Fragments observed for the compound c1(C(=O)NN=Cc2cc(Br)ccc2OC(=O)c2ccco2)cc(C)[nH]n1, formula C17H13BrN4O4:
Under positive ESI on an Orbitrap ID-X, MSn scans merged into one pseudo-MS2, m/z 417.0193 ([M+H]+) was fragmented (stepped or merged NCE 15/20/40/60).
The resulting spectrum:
63.0228:11 64.0307:9 95.0125:100[C5H3O2+] 108.0555:65[C5H6N3+] 109.0395:25[C5H5N2O+] 116.9334:13 119.0365:12 127.0501:14 142.9490:43[C5H4Br+] 170.9441:9[C6H4BrO+] 197.9549:63[C7H5BrNO+] 305.0035:61[C12H10BrN4O+]
